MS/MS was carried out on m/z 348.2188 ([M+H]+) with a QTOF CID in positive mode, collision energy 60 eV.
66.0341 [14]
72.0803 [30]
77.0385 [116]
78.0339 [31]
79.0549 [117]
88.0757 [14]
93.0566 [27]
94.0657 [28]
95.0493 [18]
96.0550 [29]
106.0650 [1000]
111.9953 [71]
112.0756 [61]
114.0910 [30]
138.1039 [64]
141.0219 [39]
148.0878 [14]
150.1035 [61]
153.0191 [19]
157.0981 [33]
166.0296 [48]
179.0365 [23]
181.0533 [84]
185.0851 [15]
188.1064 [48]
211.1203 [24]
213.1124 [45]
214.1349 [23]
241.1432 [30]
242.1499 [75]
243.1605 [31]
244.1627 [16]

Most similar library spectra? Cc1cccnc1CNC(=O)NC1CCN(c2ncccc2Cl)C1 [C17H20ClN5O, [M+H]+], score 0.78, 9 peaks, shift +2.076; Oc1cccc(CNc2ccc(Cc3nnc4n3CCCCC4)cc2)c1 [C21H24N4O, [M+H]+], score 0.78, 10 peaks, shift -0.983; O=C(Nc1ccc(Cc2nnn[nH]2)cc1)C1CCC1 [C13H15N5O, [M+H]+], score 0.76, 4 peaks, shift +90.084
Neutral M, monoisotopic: 347.2110
Which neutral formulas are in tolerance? C21H25N5 (+1.5 ppm), C17H33NO4S (-4.3 ppm), C10H27F2N7O4 (+6.5 ppm); 23 CHNOPSFCl formulas within 10 ppm
Molecular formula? C21H25N5
Substructure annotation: aniline nitrogen, benzene ring, pyridine
Connectivity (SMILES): Cc1ccncc1CNc1ccc(Cc2nnc3n2CCCCC3)cc1
